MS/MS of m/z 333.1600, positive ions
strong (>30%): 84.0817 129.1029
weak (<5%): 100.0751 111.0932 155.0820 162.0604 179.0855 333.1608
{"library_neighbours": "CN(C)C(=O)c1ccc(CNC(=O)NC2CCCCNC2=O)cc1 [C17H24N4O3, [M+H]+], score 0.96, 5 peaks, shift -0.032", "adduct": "[M+H]+", "formula": "C13H24N4O4S", "groups": "lactam, sulfonamide, urea, piperidine", "smiles": "CS(=O)(=O)N1CCC(NC(=O)NC2CCCCNC2=O)CC1", "name": "3-(1-methanesulfonylpiperidin-4-yl)-1-(2-oxoazepan-3-yl)urea", "instrument": "Bruker timsTOF Pro 2", "collision_energy": "20/40/60 eV combined"}
